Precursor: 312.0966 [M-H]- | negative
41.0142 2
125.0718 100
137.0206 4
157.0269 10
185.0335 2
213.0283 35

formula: C14H14F3N3O2
fragments: 213.0283 C9H4F3N2O-
smiles: CCCCC(=O)Nc1nnc(-c2ccc(C(F)(F)F)cc2)o1
instrument: Orbitrap ID-X
collision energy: NCE 45
